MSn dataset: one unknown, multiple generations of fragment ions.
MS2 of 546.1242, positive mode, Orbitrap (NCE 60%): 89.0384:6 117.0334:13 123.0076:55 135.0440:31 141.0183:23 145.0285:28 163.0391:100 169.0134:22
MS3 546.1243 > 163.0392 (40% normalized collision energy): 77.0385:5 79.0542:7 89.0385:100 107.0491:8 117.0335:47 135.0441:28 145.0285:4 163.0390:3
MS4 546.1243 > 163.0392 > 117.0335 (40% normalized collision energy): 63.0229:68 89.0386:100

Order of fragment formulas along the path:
C25H24NO13+ -(C16H17NO10)-> C9H7O3+ -(CH2O2)-> C8H5O+
Ionization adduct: [M+NH4]+
What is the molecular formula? C25H20O13
Ontology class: Carboxylic acids and derivatives / Tetracarboxylic acids and derivatives
Any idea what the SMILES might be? O=C(C=Cc1ccc(O)c(O)c1)OC1C=C(C(=O)O)OC(C(=O)O)C1OC(=O)C=Cc1ccc(O)c(O)c1
Which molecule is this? (2S,3R,4R)-3,4-bis[[(E)-3-(3,4-dihydroxyphenyl)prop-2-enoyl]oxy]-3,4-dihydro-2H-pyran-2,6-dicarboxylic acid
